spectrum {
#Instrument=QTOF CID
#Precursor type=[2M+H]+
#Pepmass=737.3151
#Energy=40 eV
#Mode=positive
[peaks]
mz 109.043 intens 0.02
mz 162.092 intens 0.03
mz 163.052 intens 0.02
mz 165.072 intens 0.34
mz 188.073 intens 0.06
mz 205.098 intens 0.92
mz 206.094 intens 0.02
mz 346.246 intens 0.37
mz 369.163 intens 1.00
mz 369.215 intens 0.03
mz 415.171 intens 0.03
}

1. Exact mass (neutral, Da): 368.1536
2. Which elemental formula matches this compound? C21H21FN2O3
3. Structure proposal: O=C(NC1CCCOc2c(F)cccc21)c1ccc(NC(=O)C2CC2)cc1
